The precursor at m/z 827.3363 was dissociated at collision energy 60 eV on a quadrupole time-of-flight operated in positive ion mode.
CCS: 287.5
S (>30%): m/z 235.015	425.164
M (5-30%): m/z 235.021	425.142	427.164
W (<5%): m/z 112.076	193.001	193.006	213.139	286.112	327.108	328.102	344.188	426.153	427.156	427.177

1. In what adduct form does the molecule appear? [2M+Na]+
2. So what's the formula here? C20H26N4O3S
3. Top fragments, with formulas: 235.015 C8H8N2NaO3S+, 112.076 C6H10NO+
4. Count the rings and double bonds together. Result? 10
5. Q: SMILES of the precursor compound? Cc1cc(NC(=O)CSCC(=O)N2CCCN(Cc3ccccc3)CC2)no1
